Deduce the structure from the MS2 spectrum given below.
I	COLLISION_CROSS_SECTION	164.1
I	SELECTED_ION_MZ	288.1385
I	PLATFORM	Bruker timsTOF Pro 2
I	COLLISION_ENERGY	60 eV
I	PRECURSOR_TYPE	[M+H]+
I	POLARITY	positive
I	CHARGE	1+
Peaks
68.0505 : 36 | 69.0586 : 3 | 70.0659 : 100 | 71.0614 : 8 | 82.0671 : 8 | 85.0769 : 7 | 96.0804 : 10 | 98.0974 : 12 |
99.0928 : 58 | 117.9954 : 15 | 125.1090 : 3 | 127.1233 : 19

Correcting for [M+H]+, the parent compound comes out at 288.1385 - 1.0073 = 287.1312 Da.
Of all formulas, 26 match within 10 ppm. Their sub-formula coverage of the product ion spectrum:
C12H21N3O3S +3.0 ppm, 97%
C13H14FN7 +6.1 ppm, 92%
C7H19F2N7OS -9.6 ppm, 97%
Parsimony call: C12H21N3O3S (+3.0 ppm, RDBE 4) beats C7H19F2N7OS, which covers the fragments equally but needs more heteroatom kinds.
Product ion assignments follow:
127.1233 C7H15N2+, loss of C5H7NO3S
117.9954 C3H4NO2S+, loss of C9H18N2O
99.0928 C5H11N2+, loss of C7H11NO3S
98.0974 C6H12N+, loss of C6H10N2O3S
96.0804 C6H10N+, loss of C6H12N2O3S
70.0659 C4H8N+, loss of C8H14N2O3S; pyrrolinium (proline/pyrrolidine immonium)
68.0505 C4H6N+, loss of C8H16N2O3S
Substructures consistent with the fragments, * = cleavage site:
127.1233 *N(CCC)C1CCNC1
117.9954 *N(CCC)S(*)(=O)=O
99.0928 *CN(*)C1CCNC1
70.0659 *C1CCNC1
Everything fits CCCN(C1CCNC1)S(=O)(=O)c1c(C)noc1C, a C12H21N3O3S molecule.
